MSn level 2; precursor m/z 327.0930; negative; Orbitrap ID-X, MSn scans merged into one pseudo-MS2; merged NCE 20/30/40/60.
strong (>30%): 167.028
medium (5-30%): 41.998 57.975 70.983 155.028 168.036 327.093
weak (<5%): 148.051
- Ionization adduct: [M-H]-
- Which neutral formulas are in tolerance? C14H10F2N8 (+1.9 ppm), C16H16N4O2S (+2.7 ppm), C15H18ClFN2O3 (+3.9 ppm), C15H18ClF5 (-4.4 ppm); 35 CHNOPSFCl formulas within 5 ppm
- Give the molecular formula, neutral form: C16H16N4O2S
- Key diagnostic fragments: 41.998 = cyanate
- How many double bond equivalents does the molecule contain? 11
- Structure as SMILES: c1cc(C)ccc1-c1noc(CSc2nc(=O)c(C)c(C)[nH]2)n1
